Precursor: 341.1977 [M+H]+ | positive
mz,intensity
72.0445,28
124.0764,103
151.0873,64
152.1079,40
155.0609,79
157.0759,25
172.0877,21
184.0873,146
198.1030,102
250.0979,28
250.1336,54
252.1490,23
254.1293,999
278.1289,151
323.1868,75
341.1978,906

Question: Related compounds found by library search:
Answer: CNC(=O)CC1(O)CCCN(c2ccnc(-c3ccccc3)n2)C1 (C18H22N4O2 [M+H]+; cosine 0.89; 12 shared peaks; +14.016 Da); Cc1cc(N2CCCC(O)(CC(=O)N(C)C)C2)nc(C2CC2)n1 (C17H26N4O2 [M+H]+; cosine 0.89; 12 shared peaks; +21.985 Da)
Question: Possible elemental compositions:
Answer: C19H24N4O2 (+1.5 ppm), C11H29ClN8S (-5.9 ppm), C15H30ClFN2O3 (-7.3 ppm), C12H29FN6S2 (+7.4 ppm), C15H20N10 (+9.4 ppm); 39 CHNOPSFCl formulas within 10 ppm
Question: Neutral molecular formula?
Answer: C19H24N4O2
Question: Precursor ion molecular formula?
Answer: C19H25N4O2+
Question: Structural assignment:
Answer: CN(C)C(=O)CC1(O)CCCN(c2ccnc(-c3ccccc3)n2)C1
Question: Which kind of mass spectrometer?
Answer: Bruker timsTOF Pro 2
Question: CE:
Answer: 20/40/60 eV combined
Question: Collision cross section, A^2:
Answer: 186.0
